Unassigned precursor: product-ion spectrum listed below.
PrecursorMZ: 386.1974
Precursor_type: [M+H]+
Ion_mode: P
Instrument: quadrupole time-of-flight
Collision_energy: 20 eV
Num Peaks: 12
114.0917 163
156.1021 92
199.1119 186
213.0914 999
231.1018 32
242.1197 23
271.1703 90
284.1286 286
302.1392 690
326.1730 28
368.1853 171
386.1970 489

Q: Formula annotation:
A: C22H27NO5
Q: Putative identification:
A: 3-[N-(oxan-4-yl)-1-{5-[3-(propan-2-yl)phenyl]furan-2-yl}formamido]propanoic acid
Q: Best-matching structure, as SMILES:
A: CC(C)c1cccc(-c2ccc(C(=O)N(CCC(=O)O)C3CCOCC3)o2)c1
